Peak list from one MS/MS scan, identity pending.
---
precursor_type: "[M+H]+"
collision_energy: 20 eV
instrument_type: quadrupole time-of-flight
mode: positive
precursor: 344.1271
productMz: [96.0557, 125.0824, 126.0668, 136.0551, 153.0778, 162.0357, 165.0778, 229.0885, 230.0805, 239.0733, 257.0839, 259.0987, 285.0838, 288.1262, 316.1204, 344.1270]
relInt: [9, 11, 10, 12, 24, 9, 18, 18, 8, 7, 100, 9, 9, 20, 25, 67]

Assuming [M+H]+, what neutral mass results? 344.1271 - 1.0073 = 343.1198 Da.
Got 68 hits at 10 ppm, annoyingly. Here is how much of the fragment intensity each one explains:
C16H18N5O2P 0.0 ppm, 86%
C15H14FN7O2 +1.5 ppm, 93%
C18H13N7O +4.9 ppm, 87%
C10H14F5N7O +5.3 ppm, 87%
Consensus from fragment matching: C15H14FN7O2 (+1.5 ppm error, RDBE 12).
Fragment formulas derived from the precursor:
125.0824 C5H9N4+, loss of C10H6FN3O2
96.0557 C4H6N3+, loss of C11H9FN4O2
Likely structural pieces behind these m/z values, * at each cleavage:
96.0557 *Cn1cc(N*)cn1
Best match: CNC(=O)Cn1cc(NC(=O)c2cn(-c3ccc(F)cc3)nn2)cn1 [C15H14FN7O2]
